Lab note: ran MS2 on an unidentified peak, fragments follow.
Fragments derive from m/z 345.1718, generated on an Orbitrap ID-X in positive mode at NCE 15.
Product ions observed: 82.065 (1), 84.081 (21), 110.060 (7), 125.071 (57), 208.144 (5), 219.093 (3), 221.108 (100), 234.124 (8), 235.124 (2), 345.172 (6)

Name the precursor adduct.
[M+H]+
Formula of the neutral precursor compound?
C18H21FN4O2
What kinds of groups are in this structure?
urea, benzene ring, piperidine, pyrimidine, aryl fluoride
What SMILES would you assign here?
c1(NC(=O)N2CCC(Oc3ncc(CC)cn3)CC2)ccccc1F
